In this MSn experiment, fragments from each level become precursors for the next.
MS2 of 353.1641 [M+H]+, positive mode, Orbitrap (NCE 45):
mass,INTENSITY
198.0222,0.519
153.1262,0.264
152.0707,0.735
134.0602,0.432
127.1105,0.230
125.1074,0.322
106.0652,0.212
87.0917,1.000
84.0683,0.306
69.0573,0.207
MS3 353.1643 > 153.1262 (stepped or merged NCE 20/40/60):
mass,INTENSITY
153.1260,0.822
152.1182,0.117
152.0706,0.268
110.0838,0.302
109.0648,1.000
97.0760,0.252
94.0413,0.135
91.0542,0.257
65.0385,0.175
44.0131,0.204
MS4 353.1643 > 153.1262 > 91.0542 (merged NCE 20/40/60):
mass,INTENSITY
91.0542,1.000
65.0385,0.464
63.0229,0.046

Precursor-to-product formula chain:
C16H25N4O3S+ -(C8H10NO3S)-> C8H15N3+ -(CH8N3)-> C7H7+
formula: C16H24N4O3S
smiles: Cc1ccc(S(=O)(=O)N2CCC(N3CCNCC3)C2)cc1C(N)=O
